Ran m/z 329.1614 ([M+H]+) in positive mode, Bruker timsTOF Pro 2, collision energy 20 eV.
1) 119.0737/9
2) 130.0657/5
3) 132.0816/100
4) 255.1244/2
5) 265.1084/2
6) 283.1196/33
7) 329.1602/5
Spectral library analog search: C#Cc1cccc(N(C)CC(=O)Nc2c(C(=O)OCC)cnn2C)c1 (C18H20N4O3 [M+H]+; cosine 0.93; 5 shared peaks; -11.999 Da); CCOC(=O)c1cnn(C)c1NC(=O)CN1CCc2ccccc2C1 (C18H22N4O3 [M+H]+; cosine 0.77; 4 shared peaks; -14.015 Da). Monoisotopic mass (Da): 328.1535. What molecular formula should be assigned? C17H20N4O3. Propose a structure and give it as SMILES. CCOC(=O)c1cnn(C)c1NC(=O)CN1CCc2ccccc21.
